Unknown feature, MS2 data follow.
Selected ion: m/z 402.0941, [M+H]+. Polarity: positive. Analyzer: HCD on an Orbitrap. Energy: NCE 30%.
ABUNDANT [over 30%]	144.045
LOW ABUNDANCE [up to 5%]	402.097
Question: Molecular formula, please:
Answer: C19H19N3O3S2
Question: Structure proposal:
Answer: O=C(c1ccc2cc[nH]c2c1)N1CC2CC1CC2NS(=O)(=O)c1cccs1
